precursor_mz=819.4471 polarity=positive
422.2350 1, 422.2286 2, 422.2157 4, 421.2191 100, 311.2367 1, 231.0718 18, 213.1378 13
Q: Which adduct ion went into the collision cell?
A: [2M+Na]+
Q: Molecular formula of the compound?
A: C20H29F3N4O
Q: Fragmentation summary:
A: 421.2191 C20H29F3N4NaO+; 231.0718 C8H11F3N2NaO+
Q: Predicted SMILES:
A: CN(c1ccccc1)C1CCN(C(=O)NCC2CCN(CC(F)(F)F)C2)CC1
Q: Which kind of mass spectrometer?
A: Bruker timsTOF Pro 2
Q: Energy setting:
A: 60 eV
Q: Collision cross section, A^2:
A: 281.7
